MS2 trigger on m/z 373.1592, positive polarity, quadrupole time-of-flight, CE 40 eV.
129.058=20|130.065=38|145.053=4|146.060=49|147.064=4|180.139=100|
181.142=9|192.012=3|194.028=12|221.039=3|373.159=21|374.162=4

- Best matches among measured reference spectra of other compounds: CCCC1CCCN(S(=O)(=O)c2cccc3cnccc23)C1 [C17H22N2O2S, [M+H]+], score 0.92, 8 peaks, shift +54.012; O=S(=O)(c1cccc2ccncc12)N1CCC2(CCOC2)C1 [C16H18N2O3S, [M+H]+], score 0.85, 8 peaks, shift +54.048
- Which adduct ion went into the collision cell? [M+H]+
- Possible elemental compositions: C16H27ClF2O5 (+1.1 ppm), C11H25ClN6O6 (-1.3 ppm), C20H24N2O3S (+3.1 ppm), C17H28ClF3OS (+4.8 ppm), C16H30ClFO4S (-4.9 ppm); 92 CHNOPSFCl formulas within 10 ppm
- Anyone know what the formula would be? C20H24N2O3S
- Enter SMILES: O=S(=O)(c1ccc2ncccc2c1)N1CC2(CCOCC2)C2CCCC21
- Name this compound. rac-(3aR,6aR)-1-(quinoline-6-sulfonyl)-hexahydro-1H-spiro[cyclopenta[b]pyrrole-3,4'-oxane]
